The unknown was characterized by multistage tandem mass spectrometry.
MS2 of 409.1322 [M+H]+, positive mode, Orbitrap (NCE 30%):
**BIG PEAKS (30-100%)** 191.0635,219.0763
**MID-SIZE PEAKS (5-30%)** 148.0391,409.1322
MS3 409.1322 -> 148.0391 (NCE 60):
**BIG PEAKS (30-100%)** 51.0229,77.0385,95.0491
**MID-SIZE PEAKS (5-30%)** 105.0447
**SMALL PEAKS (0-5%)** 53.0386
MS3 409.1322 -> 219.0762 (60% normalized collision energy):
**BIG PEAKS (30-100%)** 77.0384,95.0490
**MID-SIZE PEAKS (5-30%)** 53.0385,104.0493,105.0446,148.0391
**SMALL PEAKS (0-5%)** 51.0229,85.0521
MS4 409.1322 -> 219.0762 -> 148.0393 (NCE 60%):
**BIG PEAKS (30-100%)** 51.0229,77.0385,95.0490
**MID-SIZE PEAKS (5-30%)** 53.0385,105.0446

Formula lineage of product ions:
C21H21N4O3S+ -(C13H15N3OS)-> C8H6NO2+
C21H21N4O3S+ -(C10H10N2S)-> C11H11N2O3+ -(C3H5NO)-> C8H6NO2+
FORMULA	C21H20N4O3S
SMILES	O=C(Cn1c(=O)oc2ccccc21)NCCn1nc(-c2cccs2)cc1C1CC1
